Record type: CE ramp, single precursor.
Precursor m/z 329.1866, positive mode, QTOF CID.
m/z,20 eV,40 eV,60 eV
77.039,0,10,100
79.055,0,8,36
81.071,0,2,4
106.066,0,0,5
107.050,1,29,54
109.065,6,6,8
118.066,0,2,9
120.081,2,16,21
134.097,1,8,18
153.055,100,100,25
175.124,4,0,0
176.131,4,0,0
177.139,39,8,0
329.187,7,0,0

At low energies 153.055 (C8H9O3+) dominates the spectrum; 77.039 (C6H5+) does so at high energies.
PRECURSOR_TYPE: [M+H]+. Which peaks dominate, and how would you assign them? 177.139 C11H17N2+; 153.055 C8H9O3+; 134.097 C9H12N+; 120.081 C8H10N+; 107.050 C7H7O+; 79.055 C6H7+; 77.039 C6H5+. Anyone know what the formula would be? C19H24N2O3. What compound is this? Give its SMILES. Cc1cc(C(C)N2CCN(c3ccccc3)C(C)C2)oc1C(=O)O. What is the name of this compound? 3-methyl-5-[1-(3-methyl-4-phenylpiperazin-1-yl)ethyl]furan-2-carboxylic acid.
